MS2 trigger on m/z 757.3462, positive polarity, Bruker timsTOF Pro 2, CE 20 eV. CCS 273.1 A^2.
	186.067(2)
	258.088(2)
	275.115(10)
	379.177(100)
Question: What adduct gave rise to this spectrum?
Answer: [2M+H]+
Question: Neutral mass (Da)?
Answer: 378.1692
Question: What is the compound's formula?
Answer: C21H22N4O3
Question: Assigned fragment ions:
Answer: 379.177 C21H23N4O3+; 275.115 C13H15N4O3+
Question: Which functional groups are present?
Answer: ester, amide, benzene ring
Question: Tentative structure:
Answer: Cc1nc(-c2cccc(C(=O)OC(C)C(=O)NC(C)c3ccccc3)c2)n[nH]1
Question: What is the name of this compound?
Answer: 1-[(1-phenylethyl)carbamoyl]ethyl 3-(5-methyl-1H-1,2,4-triazol-3-yl)benzoate
